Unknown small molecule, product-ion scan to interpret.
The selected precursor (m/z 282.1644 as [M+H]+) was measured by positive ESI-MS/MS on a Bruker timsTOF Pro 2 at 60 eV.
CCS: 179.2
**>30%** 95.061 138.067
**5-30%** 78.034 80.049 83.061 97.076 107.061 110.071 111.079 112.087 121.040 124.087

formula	C14H23N3OS
smiles	Cc1n[nH]c(C)c1NC(=O)CSCC1CCCCC1
